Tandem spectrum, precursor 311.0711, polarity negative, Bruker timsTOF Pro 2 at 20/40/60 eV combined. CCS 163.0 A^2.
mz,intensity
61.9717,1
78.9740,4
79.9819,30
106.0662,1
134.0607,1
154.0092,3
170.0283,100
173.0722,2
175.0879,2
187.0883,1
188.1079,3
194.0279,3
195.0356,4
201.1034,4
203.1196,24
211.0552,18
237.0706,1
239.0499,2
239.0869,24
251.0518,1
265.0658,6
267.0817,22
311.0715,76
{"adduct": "[M-H]-", "neutral_mass": "312.0780", "precursor_ion": "C13H15N2O5S-", "fragments": "239.0869 C11H15N2O2S-, 170.0283 C7H8NO2S-, 79.9819 H2NO2S-", "formula": "C13H16N2O5S", "rdbe": "7", "groups": "carboxylic acid, amide, sulfonamide, benzene ring, pyrrolidine", "smiles": "Cc1cc(C(=O)N2CCCC2C(=O)O)ccc1S(N)(=O)=O"}
